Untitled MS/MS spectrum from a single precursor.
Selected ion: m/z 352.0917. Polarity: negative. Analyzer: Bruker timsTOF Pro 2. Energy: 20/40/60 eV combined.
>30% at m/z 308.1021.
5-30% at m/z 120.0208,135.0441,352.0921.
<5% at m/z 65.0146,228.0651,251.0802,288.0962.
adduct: [M-H]-
formula: C16H14F3N3O3
smiles: CC(c1cccc(C(F)(F)F)c1)N(C)C(=O)c1cnc(C(=O)O)cn1
